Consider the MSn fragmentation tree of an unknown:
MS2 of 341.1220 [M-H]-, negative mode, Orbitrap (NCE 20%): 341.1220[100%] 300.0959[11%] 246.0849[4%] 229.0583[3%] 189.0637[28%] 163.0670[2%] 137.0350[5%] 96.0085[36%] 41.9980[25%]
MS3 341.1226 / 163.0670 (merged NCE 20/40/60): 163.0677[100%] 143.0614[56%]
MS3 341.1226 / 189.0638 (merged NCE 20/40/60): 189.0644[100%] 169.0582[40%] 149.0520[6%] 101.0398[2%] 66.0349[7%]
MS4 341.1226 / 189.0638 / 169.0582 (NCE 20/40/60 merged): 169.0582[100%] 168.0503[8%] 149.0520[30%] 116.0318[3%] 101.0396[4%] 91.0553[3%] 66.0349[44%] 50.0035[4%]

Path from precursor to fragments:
C15H16F3N4O2-, minus C6H8F2N2O2 gives C9H8FN2-
C15H16F3N4O2-, minus C7H8N2O2 gives C8H8F3N2-, minus FH gives C8H7F2N2-
FORMULA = C15H17F3N4O2
SMILES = Cc1cc(CNC(=O)Cn2nc(C(F)(F)F)c3c2CCCC3)on1
